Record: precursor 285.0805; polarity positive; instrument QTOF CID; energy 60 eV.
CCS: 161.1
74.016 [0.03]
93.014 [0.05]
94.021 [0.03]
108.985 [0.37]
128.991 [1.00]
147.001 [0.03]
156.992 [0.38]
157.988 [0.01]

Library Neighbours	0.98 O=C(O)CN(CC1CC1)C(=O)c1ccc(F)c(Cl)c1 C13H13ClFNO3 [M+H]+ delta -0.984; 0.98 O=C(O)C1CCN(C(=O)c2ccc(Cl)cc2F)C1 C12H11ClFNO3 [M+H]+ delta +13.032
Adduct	[M+H]+
Neutral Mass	284.0728
Candidate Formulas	C13H14ClFN2O2 (+1.5 ppm), C13H16O5S (+4.9 ppm), C16H13ClN2O (+5.6 ppm), C12H17N2O2PS (-5.7 ppm), C10H12N4O6 (-8.7 ppm); 38 CHNOPSFCl formulas within 10 ppm
Formula	C13H14ClFN2O2
Groups	amide, benzene ring, pyrrolidine, aryl fluoride, aryl chloride
Smiles	CC1CN(C(=O)c2ccc(Cl)c(F)c2)CC1C(N)=O
